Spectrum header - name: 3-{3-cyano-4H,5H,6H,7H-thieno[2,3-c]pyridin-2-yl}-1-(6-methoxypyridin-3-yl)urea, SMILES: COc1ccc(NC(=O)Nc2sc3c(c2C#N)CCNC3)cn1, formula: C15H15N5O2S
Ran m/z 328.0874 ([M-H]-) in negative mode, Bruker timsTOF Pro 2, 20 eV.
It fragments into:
Intense [30-100%]: [161.018 / 328.088]
Moderate [5-30%]: [108.033 / 144.056 / 151.032 / 178.044 / 204.024 / 258.070]
CCS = 183.1
